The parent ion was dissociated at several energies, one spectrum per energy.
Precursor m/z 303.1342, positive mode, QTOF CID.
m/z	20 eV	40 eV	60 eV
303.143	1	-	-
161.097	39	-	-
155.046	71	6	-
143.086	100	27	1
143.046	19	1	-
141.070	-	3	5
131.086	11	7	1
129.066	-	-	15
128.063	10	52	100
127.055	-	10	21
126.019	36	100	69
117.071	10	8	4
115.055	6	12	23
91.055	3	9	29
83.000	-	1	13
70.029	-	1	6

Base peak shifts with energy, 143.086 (C11H11+) first, then 128.063 (C10H8+) at the top of the ramp.
Q: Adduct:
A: [M+H]+
Q: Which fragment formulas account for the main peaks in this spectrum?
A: 161.097 C11H13O+; 155.046 C6H7N2O3+; 143.086 C11H11+; 143.046 C5H7N2O3+; 131.086 C10H11+; 128.063 C10H8+; 127.055 C10H7+; 126.019 C5H4NO3+
Q: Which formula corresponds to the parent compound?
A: C16H18N2O4
Q: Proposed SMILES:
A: COc1cc(C(=O)NCC2CCOC2c2ccccc2)on1
